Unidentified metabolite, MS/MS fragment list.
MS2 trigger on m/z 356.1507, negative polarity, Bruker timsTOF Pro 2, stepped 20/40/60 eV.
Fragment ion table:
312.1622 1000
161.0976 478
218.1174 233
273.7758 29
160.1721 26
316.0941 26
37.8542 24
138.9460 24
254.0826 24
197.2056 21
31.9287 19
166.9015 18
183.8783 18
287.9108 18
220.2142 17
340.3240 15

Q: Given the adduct [M-H]-, what is the neutral mass? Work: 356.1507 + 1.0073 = 357.1580 Da.
10 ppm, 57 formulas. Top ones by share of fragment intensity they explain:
C13H23N7O3S -0.9 ppm, 88%
C20H23NO5 +1.0 ppm, 88%
C9H25ClN9O2P +6.3 ppm, 89%
Coverage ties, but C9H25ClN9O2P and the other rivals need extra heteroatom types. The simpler C20H23NO5 is right (+1.0 ppm; RDBE 10).
Candidate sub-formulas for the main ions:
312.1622 C19H22NO3-, loss of carbon dioxide (CO2)
218.1174 C13H16NO2-, loss of C7H6O3
161.0976 C11H13O-, loss of C9H9NO4
Substructures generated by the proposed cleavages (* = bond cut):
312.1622 *c1cc(CN(C)C(=O)C2(c3ccccc3)CCOCC2)oc1C
218.1174 *N(C)C(=O)C1(c2ccccc2)CCOCC1
161.0976 *C1(c2ccccc2)CCOCC1
Our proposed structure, O1CCC(C(=O)N(C)Cc2cc(C(=O)O)c(C)o2)(c2ccccc2)CC1, matches the formula C20H23NO5.
